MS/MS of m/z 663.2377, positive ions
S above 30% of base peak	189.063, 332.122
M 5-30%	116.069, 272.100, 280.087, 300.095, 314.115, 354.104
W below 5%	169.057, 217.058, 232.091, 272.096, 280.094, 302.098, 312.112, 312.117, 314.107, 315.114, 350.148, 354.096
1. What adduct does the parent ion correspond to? [2M+H]+
2. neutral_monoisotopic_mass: 331.1144
3. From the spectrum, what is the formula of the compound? C14H16F3N3O3
4. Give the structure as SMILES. COC(=O)C1(NC(=O)C2CCc3[nH]nc(C(F)(F)F)c3C2)CC1
5. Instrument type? Bruker timsTOF Pro 2
6. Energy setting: 20/40/60 eV combined
7. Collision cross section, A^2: 233.0
